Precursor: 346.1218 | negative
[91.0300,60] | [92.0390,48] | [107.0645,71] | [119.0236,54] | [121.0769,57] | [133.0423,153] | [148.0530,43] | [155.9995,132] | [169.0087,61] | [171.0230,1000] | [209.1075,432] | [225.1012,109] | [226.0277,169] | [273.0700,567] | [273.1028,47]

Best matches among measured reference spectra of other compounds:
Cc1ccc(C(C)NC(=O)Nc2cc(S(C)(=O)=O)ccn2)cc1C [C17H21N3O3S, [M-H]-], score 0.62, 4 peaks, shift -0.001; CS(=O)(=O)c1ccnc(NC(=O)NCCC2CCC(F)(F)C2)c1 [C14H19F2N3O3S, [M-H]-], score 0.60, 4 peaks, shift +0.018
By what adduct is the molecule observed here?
[M-H]-
Formula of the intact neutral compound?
C17H21N3O3S
Interpret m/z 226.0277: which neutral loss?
C9H12
Which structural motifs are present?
sulfone; urea; benzene ring; pyridine
What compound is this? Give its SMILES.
Cc1cccc(C)c1CN(C)C(=O)Nc1cc(S(C)(=O)=O)ccn1
Which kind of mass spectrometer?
Bruker timsTOF Pro 2
CE:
40 eV
Collision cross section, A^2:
188.3
